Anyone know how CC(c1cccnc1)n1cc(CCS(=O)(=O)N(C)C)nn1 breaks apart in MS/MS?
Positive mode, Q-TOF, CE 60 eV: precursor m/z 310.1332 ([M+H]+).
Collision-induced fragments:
mz 106.0663 rel_int 100 id C7H8N+ | mz 77.0396 rel_int 14 id C6H5+ | mz 78.0356 rel_int 12 id C2H8NS+ | mz 79.0426 rel_int 9 id C5H5N+ | mz 79.0553 rel_int 4 |
mz 130.0660 rel_int 2 | mz 132.0828 rel_int 2 | mz 80.0501 rel_int 2 id C5H6N+
CCS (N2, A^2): 234.4
